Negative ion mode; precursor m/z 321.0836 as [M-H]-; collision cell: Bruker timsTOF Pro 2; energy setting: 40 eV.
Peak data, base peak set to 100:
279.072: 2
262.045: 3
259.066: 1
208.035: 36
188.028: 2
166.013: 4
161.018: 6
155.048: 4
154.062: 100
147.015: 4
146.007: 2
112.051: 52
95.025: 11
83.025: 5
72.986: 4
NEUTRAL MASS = 322.0900
PRECURSOR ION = C14H14FN4O2S-
FRAGMENTS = 208.035 C9H7FN3S-; 95.025 C4H3N2O-; 83.025 C3H3N2O-
FORMULA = C14H15FN4O2S
RDBE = 9
GROUPS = amide; benzene ring; aryl fluoride
SMILES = O=C(CCNC(C)=O)Nc1nnc(Cc2ccccc2F)s1
